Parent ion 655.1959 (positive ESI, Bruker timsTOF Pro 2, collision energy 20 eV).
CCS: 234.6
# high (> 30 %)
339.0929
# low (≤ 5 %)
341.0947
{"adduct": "[2M+Na]+", "formula": "C14H15F3N2O3"}
